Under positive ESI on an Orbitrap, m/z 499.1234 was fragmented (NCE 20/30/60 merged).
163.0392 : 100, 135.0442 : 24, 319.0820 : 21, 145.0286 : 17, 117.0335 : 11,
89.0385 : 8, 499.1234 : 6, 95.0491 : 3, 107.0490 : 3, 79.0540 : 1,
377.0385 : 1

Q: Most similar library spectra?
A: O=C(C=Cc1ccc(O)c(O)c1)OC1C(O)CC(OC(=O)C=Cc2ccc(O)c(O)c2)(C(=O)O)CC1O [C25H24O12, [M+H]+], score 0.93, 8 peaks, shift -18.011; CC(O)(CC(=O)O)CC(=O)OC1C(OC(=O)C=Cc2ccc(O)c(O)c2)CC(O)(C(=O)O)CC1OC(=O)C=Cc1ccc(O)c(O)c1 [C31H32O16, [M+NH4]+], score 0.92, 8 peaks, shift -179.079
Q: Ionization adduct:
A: [M+H-H2O]+
Q: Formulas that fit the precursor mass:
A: C25H24O12 (-0.2 ppm), C18H33Cl2F2O8P (+1.7 ppm), C27H19ClF2N6O (-1.9 ppm), C14H26F2N2O16 (+3.2 ppm); 287 CHNOPSFCl formulas within 5 ppm
Q: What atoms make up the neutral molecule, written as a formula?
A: C25H24O12
Q: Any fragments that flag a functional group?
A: 163.0392 = caffeoyl acylium
Q: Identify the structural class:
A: Organooxygen compounds / Alcohols and polyols
Q: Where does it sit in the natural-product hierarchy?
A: Shikimates and Phenylpropanoids / Phenylpropanoids (C6-C3) / Cinnamic acids and derivatives
Q: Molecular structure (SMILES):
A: O=C(C=Cc1ccc(O)c(O)c1)OC1CC(O)(C(=O)O)CC(OC(=O)C=Cc2ccc(O)c(O)c2)C1O
Q: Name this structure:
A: Dicaffeoylquinic acid
Q: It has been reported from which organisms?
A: Ipomoea batatas, Solidago canadensis, Pyrus communis and 44 more
